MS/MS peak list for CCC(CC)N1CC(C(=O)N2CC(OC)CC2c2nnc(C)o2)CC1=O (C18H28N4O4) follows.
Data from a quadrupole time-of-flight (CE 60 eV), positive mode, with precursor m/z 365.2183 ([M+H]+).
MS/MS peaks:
+++ over 30%: 68.0501 [C4H6N+]; 84.0450 [C4H6NO+]; 100.0765 [C5H10NO+]; 156.0667 [C7H10NO3+] | ++ 5 to 30%: 85.0401 [C3H5N2O+]; 100.0398 [C4H6NO2+]; 128.0712 [C6H10NO2+]; 135.0557 [C7H7N2O+]
Ion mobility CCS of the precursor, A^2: 183.1
